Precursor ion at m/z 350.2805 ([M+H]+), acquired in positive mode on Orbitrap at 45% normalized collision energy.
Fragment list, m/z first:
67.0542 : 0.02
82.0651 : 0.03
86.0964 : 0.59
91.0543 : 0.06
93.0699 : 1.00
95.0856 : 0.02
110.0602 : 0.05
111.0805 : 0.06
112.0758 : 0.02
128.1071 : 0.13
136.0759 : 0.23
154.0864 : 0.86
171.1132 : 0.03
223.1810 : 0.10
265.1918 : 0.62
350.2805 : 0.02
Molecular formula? C20H35N3O2
NEUTRAL_LOSSES: C5H11N (piperidine) to 265.1918
Candidate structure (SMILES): C1(CNC(=O)N2C3CCC2CC(O)C3)(N2CCCCC2)CCCCC1
